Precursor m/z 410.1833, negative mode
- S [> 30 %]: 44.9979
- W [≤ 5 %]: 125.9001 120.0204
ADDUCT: [M+HCOO]-
CANDIDATE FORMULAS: C20H23N5O2 (-0.2 ppm), C12H24F5N5O2 (+0.2 ppm), C11H25FN9O2P (-0.5 ppm), C17H24FN5O3 (-3.3 ppm); 20 CHNOPSFCl formulas within 5 ppm
FORMULA: C20H23N5O2
FRAGMENTS: 120.0204 C5H2N3O-
SMILES: N#Cc1nccnc1OC1CCCN(C(=O)NCCCc2ccccc2)C1
INSTRUMENT: Orbitrap ID-X
COLLISION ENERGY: NCE 60
